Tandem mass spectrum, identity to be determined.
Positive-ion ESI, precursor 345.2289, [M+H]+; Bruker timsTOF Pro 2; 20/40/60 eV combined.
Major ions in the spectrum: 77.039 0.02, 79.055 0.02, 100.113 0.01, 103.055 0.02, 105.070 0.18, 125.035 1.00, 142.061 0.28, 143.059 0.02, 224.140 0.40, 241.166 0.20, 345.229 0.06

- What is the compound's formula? C19H28N4O2
- Which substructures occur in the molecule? amide, phenol, secondary amine, benzene ring, pyrazole
- Identify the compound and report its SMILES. c1c(C(=O)NCC(CC)(CC)NC(C)c2ccccc2)nn(C)c1O
- Common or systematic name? N-{2-ethyl-2-[(1-phenylethyl)amino]butyl}-5-hydroxy-1-methyl-1H-pyrazole-3-carboxamide
